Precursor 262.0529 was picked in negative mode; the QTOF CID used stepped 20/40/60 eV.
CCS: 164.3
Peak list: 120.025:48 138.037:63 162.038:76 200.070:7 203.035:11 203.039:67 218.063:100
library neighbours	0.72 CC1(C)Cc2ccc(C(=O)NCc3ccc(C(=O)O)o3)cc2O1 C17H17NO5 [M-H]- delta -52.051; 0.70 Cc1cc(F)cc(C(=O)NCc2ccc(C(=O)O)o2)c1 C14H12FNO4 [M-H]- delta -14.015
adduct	[M-H]-
formula	C13H10FNO4
smiles	O=C(NCc1ccc(C(=O)O)o1)c1ccc(F)cc1
